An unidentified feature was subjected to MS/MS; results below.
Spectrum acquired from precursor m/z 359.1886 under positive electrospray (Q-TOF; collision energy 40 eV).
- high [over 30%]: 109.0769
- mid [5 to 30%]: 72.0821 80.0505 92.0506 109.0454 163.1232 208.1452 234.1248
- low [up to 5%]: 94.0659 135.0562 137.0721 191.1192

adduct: [M+H]+
formula: C19H23FN4O2
smiles: CCCC(NC(=O)NCc1ccc(F)cc1)C(=O)NCc1cccnc1
